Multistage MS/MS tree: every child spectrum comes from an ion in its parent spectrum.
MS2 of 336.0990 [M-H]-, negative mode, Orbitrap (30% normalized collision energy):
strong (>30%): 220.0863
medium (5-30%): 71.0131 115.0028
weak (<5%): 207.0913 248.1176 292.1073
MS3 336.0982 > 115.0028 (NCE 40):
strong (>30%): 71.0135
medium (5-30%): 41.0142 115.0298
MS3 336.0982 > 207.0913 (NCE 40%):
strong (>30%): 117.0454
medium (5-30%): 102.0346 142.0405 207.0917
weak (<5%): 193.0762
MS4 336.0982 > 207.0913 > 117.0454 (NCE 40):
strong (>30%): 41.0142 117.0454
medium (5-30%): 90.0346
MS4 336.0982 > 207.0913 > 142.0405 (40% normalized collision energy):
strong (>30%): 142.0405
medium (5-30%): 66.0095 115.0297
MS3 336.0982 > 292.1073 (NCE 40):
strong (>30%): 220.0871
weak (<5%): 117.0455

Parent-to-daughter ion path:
C18H14N3O4- -(C14H11N3)-> C4H3O4-
C18H14N3O4- -(C4H3NO4)-> C14H11N2-
C18H14N3O4- -(CO2)-> C17H14N3O2-
Question: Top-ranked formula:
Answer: C18H15N3O4
Question: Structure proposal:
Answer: O=C(O)CC(Nc1nc(-c2ccccc2)nc2ccccc12)C(=O)O
